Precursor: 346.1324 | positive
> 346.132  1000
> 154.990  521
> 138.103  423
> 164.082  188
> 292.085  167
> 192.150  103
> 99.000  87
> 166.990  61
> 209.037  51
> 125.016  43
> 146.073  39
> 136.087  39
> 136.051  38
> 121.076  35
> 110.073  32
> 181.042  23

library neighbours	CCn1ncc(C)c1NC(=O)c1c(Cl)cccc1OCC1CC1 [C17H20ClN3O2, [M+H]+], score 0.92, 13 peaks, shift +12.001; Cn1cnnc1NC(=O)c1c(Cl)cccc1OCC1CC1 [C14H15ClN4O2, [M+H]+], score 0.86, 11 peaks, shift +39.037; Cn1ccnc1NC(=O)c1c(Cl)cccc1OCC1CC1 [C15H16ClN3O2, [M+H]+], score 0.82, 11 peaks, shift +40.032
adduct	[M+H]+
neutral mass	345.1244
formula	C18H20ClN3O2
fragments	292.085 C14H15ClN3O2+, 164.082 C8H10N3O+, 154.990 C7H4ClO2+, 138.103 C7H12N3+, 99.000 C5H4Cl+
name	2-chloro-6-(cyclopropylmethoxy)-N-{2-methyl-2H,4H,5H,6H-cyclopenta[c]pyrazol-3-yl}benzamide
smiles	Cn1nc2c(c1NC(=O)c1c(Cl)cccc1OCC1CC1)CCC2
instrument	Bruker timsTOF Pro 2
collision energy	20/40/60 eV combined
ccs	182.7
